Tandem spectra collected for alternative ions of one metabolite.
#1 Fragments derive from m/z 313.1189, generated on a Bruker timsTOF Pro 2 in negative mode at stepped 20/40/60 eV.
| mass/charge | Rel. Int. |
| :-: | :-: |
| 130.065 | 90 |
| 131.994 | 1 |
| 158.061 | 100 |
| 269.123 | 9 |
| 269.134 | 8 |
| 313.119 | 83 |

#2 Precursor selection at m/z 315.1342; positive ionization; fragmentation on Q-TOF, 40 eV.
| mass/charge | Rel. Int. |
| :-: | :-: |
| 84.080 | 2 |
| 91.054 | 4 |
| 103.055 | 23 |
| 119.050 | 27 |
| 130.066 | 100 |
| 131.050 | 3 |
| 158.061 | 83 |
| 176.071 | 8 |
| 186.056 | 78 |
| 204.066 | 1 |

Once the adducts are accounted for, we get 314.1262 from 313.1189 as [M-H]-; 314.1269 from 315.1342 as [M+H]+.
Q: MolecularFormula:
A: C17H18N2O4
Q: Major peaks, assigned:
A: from the [M-H]- precursor, 269.134 C16H17N2O2-
Q: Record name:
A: 3-methyl-1-[5-(4-methylphenyl)-1,3-oxazole-4-carbonyl]pyrrolidine-3-carboxylic acid
Q: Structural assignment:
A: Cc1ccc(-c2ocnc2C(=O)N2CCC(C)(C(=O)O)C2)cc1
